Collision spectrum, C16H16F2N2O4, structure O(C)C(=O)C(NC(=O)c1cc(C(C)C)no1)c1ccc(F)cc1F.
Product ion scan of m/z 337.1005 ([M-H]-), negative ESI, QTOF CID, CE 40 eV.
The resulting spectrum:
Peak m/z: 120.0253,131.0175,138.0158,151.0237,176.0158,191.0017,211.0075,214.0182
Relative intensity: 35,35,43,85,78,24,100,21
ann: C7H3FN-,-,C7H2F2N-,C8H3F2N-,C9H3FNO2-,C9H2FNO3-,-,C11H3FN2O2-
